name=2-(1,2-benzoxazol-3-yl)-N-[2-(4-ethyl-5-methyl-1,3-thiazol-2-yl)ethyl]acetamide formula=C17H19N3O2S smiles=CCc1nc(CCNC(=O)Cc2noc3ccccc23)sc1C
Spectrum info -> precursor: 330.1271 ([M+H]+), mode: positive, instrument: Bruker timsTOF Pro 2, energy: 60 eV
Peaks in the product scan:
77.0390 | 107 [C6H5+]
101.0425 | 83
104.0500 | 102 [C7H6N+]
132.0450 | 106 [C8H6NO+]
138.0375 | 143 [C7H8NS+]
139.0456 | 700 [C7H9NS+]
142.0691 | 197 [C7H12NS+]
154.0692 | 1000 [C8H12NS+]
Ion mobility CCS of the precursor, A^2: 177.6
